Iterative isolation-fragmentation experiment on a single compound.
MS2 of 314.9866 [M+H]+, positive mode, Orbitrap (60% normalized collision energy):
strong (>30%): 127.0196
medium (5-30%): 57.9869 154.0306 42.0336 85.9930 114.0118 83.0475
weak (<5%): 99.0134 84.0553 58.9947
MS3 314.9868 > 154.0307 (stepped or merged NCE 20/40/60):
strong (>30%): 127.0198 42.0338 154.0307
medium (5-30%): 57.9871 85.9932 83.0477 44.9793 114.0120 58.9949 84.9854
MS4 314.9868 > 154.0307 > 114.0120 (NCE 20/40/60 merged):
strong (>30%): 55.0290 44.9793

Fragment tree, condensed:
C11H9Cl2N4OS+ -(C6H3Cl2O)-> C5H6N4S+ -(C2H2N)-> C3H4N3S+
Question: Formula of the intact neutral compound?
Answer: C11H8Cl2N4OS
Question: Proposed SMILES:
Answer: Cc1nnc2sc(COc3ccc(Cl)cc3Cl)nn12
